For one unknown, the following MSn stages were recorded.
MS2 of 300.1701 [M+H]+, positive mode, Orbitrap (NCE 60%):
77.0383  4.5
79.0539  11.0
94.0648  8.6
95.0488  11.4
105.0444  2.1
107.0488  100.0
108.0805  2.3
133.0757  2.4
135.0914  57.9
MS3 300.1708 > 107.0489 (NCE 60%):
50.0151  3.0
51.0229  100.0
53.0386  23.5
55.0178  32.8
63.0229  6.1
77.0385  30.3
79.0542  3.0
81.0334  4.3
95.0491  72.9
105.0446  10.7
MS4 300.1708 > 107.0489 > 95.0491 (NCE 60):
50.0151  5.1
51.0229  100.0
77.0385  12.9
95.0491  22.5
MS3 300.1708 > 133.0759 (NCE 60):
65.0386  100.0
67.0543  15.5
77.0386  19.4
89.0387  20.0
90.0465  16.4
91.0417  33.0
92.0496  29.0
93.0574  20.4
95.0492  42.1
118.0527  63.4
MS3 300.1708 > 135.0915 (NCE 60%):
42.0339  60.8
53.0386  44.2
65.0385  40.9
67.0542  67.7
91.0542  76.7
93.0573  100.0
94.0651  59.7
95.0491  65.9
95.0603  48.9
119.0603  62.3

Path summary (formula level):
C17H22N3O2+ -(C10H15N3O)-> C7H7O+ -(C)-> C6H7O+
C17H22N3O2+ -(C9H13NO2)-> C8H9N2+
C17H22N3O2+ -(C9H11NO2)-> C8H11N2+
formula: C17H21N3O2
smiles: CN(Cc1cccc(O)c1)C(=O)C1CCc2cnn(C)c2C1
